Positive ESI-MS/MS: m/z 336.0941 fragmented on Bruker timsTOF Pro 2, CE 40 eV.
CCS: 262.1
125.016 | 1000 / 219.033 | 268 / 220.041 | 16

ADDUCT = [M+H]+
FORMULA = C16H18ClN3OS
PRECURSOR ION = C16H19ClN3OS+
FRAGMENTS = 219.033 C11H8ClN2O+, 125.016 C7H6Cl+
SMILES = O=C(NC1CCSCC1)c1cnn(Cc2ccccc2Cl)c1
